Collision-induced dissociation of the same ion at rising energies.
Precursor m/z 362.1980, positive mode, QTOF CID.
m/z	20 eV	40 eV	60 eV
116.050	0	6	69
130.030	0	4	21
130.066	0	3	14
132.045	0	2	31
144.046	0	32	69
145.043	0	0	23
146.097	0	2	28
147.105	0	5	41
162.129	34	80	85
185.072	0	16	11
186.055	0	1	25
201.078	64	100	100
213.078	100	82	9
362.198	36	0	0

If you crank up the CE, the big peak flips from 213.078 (C11H9N4O+) to 201.078 (C10H9N4O+).
1. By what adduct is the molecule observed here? [M+H]+
2. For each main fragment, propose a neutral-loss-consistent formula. 213.078 C11H9N4O+, 201.078 C10H9N4O+, 186.055 C9H6N4O+, 162.129 C11H16N+, 147.105 C10H13N+, 146.097 C10H12N+, 130.066 C9H8N+, 116.050 C8H6N+
3. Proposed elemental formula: C21H23N5O
4. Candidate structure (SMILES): CCc1ccc(NCc2nnc3n(C)c(=O)c4ccccc4n23)cc1CC
